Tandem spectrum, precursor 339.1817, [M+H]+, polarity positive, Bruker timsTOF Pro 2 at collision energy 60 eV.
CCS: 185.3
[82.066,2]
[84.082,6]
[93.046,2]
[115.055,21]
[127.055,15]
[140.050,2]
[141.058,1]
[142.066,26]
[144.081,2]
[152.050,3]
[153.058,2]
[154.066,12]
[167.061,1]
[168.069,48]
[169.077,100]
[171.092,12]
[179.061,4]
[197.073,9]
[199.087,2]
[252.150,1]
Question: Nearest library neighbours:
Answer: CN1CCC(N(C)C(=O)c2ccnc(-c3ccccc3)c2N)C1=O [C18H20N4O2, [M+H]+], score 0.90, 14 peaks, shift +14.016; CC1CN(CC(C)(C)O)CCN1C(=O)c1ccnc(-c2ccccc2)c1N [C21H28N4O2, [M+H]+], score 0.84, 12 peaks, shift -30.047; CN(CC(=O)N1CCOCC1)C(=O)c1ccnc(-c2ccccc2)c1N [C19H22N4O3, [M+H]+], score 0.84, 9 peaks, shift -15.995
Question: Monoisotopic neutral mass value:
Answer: 338.1743
Question: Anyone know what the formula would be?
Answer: C19H22N4O2
Question: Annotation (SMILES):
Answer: O=C(NC)C1CCCCN1C(=O)c1ccnc(-c2ccccc2)c1N
Question: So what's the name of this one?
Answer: 1-(3-amino-2-phenylpyridine-4-carbonyl)-N-methylpiperidine-2-carboxamide
